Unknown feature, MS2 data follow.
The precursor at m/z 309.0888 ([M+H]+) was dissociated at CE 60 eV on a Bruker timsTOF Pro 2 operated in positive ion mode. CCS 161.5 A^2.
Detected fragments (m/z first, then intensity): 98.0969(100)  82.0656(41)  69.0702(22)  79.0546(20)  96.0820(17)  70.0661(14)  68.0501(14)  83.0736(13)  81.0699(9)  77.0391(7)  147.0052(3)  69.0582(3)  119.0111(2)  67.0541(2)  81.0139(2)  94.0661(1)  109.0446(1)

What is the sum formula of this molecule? C12H15F3N2O2S. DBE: 5. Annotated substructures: secondary amine, sulfonamide, benzene ring, piperidine, aryl fluoride. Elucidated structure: CC1CNCCC1NS(=O)(=O)c1c(F)cc(F)cc1F. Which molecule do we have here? 2,4,6-trifluoro-N-(3-methylpiperidin-4-yl)benzene-1-sulfonamide.
